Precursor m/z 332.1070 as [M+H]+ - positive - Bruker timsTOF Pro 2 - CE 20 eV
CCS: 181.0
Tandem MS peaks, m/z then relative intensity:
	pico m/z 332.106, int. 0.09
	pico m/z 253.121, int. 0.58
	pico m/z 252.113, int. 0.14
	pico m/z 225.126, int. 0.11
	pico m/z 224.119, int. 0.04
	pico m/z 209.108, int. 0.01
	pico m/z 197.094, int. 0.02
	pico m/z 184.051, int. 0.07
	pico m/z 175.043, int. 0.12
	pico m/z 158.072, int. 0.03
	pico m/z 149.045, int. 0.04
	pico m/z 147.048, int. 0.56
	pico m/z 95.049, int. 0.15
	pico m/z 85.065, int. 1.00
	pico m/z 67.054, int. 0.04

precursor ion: C16H18N3O3S+
fragments: 253.121 C15H15N3O+, 252.113 C15H14N3O+, 184.051 C10H6N3O+, 147.048 C6H11O2S+, 67.054 C5H7+
formula: C16H17N3O3S
smiles: CS(=O)(=O)C1(c2nc(-c3cccc4[nH]ccc34)no2)CCCC1
